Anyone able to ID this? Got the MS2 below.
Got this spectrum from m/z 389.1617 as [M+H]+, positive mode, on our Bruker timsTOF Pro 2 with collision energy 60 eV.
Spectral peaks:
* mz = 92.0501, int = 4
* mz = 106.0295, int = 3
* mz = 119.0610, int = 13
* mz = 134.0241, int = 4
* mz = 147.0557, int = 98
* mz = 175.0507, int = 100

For [M+H]+ the neutral molecule weighs 389.1617 - 1.0073 = 388.1544.
Exam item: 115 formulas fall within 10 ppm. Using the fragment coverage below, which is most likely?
C16H26Cl2N6O -0.2 ppm, 100%
C15H20N10OS +0.5 ppm, 100%
C22H20N4O3 +2.3 ppm, 100%
Coverage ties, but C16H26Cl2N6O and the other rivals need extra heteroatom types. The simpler C22H20N4O3 is right (+2.3 ppm; RDBE 15).
So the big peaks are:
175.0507 C9H7N2O2+, loss of C13H14N2O
147.0557 C8H7N2O+, loss of C14H14N2O2
119.0610 C7H7N2+, loss of C15H14N2O3
106.0295 C6H4NO+, loss of C16H17N3O2
92.0501 C6H6N+, loss of C16H15N3O3
Explained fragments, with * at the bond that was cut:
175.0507 *C(=O)c1cn(C)nc1-c1ccoc1
147.0557 *c1cn(C)nc1-c1ccoc1
106.0295 *Cn1ccccc1=O
The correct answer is 3-(furan-3-yl)-1-methyl-N-({4-[(2-oxo-1,2-dihydropyridin-1-yl)methyl]phenyl}methyl)-1H-pyrazole-4-carboxamide, C22H20N4O3, SMILES o1ccc(-c2nn(C)cc2C(=O)NCc2ccc(Cn3ccccc3=O)cc2)c1.
